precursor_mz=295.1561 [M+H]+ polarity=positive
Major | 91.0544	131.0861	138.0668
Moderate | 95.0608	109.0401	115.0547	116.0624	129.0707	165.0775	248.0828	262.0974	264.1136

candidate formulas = C17H18N4O (+2.6 ppm), C17H26S2 (+4.2 ppm), C13H24ClFN2O2 (-7.5 ppm), C14H24F2O2S (+7.9 ppm); 21 CHNOPSFCl formulas within 10 ppm
formula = C17H18N4O
smiles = Cc1noc2ncnc(N(C)C3CCc4ccccc4C3)c12
instrument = Bruker timsTOF Pro 2
collision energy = 40 eV
ccs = 168.5
